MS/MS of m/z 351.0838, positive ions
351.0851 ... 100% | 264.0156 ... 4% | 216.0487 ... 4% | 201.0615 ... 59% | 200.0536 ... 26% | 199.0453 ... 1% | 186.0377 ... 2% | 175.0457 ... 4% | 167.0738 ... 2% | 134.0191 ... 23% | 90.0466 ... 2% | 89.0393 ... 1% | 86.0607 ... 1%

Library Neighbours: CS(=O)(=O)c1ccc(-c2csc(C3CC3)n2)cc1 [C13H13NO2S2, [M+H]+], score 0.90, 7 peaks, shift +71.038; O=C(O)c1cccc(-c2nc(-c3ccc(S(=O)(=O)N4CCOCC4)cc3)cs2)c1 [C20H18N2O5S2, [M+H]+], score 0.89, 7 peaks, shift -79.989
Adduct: [M+H]+
Neutral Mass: 350.0759
Formula: C16H18N2O3S2
Precursor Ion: C16H19N2O3S2+
Fragments: 264.0156 C12H10NO2S2+, 200.0536 C12H10NS+, 175.0457 C10H9NS+
Smiles: O=S(=O)(c1ccc(-c2csc(C3CC3)n2)cc1)N1CCOCC1
Instrument: Bruker timsTOF Pro 2
Collision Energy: stepped 20/40/60 eV
Ccs: 188.8
